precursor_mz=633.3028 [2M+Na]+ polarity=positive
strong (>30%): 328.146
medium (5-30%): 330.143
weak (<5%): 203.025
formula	C16H23N3OS
smiles	O=C(NCc1csc(C2CC2)n1)N1CCCC2CCCC21
instrument	Bruker timsTOF Pro 2
collision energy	40 eV
ccs	248.2
